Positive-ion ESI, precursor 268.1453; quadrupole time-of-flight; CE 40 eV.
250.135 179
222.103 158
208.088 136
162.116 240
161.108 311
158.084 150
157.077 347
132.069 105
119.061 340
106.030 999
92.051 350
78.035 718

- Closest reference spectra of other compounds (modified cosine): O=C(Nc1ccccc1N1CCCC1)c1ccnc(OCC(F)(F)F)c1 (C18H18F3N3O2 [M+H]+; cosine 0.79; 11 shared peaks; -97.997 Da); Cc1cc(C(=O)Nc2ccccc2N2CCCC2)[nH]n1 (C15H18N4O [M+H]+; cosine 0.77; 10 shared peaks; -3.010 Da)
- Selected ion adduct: [M+H]+
- Provide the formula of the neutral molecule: C16H17N3O
- Which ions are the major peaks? 157.077 C10H9N2+; 119.061 C7H7N2+; 106.030 C6H4NO+; 92.051 C6H6N+; 78.035 C5H4N+
- Functional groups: amide; aniline nitrogen; benzene ring; pyridine; pyrrolidine
- Assigned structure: c1cncc(C(=O)Nc2ccccc2N2CCCC2)c1
